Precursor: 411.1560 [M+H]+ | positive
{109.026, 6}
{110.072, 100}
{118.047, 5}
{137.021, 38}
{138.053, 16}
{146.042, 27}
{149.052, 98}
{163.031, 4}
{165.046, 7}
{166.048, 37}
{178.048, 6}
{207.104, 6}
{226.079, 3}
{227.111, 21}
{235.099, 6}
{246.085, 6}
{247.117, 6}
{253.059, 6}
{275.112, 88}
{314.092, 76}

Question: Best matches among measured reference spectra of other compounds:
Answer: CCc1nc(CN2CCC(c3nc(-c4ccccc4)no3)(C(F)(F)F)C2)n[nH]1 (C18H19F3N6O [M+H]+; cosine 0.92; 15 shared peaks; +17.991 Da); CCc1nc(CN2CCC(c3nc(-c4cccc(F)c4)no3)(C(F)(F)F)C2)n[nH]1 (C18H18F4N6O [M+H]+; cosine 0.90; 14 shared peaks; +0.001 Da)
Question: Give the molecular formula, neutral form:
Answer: C18H18F4N6O
Question: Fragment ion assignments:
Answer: 314.092 C14H12F4N3O+; 253.059 C12H8F3N2O+; 247.117 C10H14F3N4+; 227.111 C10H13F2N4+; 207.104 C10H12FN4+; 165.046 C8H6FN2O+; 138.053 C5H7F3N+; 110.072 C5H8N3+
Question: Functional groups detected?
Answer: tertiary amine, benzene ring, pyrrolidine, trifluoromethyl, aryl fluoride
Question: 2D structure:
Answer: CCc1nc(CN2CCC(c3nc(-c4ccc(F)cc4)no3)(C(F)(F)F)C2)n[nH]1
Question: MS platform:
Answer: Bruker timsTOF Pro 2
Question: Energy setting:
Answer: 40 eV
Question: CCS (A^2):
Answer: 190.4
